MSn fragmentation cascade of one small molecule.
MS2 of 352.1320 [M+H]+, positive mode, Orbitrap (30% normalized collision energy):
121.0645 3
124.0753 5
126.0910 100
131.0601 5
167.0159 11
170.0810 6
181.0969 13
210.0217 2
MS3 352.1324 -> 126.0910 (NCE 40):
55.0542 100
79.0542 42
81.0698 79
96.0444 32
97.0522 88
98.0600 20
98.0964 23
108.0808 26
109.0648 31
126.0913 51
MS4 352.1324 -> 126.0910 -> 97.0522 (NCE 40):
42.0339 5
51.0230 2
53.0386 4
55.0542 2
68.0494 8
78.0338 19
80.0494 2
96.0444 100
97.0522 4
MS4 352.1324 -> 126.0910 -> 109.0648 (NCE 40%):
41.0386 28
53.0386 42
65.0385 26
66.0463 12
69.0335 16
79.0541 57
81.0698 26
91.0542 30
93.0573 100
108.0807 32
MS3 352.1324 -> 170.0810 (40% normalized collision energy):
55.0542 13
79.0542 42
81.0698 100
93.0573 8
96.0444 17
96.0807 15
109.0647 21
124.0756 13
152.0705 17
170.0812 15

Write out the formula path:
C16H22N3O4S+ -(C9H10N2O3S)-> C7H12NO+ -(C2H5)-> C5H7NO+
C16H22N3O4S+ -(C9H10N2O3S)-> C7H12NO+ -(H3N)-> C7H9O+
formula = C16H21N3O4S
class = Benzene and substituted derivatives / Benzenesulfonamides
smiles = CCC1=C(C)CN(C(=O)NCCc2ccc(S(N)(=O)=O)cc2)C1=O
